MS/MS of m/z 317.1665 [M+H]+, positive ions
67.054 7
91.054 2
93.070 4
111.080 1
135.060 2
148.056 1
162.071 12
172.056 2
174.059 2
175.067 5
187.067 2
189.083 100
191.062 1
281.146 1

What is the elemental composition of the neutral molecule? C18H21FN2O2
What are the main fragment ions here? 189.083 C11H10FN2+, 175.067 C10H8FN2+, 67.054 C5H7+
Which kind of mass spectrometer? Orbitrap ID-X
CE: NCE 45
